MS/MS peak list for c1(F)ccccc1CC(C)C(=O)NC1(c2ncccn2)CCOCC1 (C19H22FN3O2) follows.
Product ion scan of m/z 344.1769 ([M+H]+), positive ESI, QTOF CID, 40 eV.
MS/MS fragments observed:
109.0453; 0.77
118.0530; 0.11
133.0766; 1.00
135.0921; 0.13
137.0769; 0.06
145.0768; 0.04
163.0874; 0.25
182.0978; 0.02
